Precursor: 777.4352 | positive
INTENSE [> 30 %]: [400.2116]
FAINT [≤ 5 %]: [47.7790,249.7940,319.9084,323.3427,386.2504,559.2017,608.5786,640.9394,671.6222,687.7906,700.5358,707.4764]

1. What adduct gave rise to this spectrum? [2M+Na]+
2. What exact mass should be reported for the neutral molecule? 377.2216
3. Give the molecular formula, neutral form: C22H27N5O
4. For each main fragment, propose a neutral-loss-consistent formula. 400.2116 C22H27N5NaO+
5. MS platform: Bruker timsTOF Pro 2
6. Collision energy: 40 eV
7. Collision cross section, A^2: 273.6
